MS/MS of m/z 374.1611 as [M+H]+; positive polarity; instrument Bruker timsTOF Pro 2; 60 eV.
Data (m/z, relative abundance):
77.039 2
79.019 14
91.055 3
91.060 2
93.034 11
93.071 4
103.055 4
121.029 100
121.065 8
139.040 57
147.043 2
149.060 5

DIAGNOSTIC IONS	91.055 = benzyl/tropylium; 77.039 = phenyl
FORMULA	C20H23NO6
GROUPS	carboxylic acid, amide, benzene ring, furan
NAME	5-{[1-(6-ethoxy-3,4-dihydro-2H-1-benzopyran-3-yl)-N-methylformamido]methyl}-2-methylfuran-3-carboxylic acid
SMILES	CCOc1ccc2c(c1)CC(C(=O)N(C)Cc1cc(C(=O)O)c(C)o1)CO2
